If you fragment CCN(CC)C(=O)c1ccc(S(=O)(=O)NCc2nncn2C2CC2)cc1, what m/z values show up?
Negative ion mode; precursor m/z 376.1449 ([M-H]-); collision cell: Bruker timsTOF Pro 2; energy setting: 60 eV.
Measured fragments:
81.0453:100 191.1185:73 176.1074:51[C11H14NO-] 162.0796:23 192.1025:22 131.0734:21 147.0574:16 255.0798:15[C11H15N2O3S-] 187.0871:13 119.0372:11 148.0409:10 163.0872:6 93.0330:4 120.0218:4 148.0753:4[C9H10NO-] 63.9607:4[O2S-]
Ion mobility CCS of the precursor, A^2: 205.6
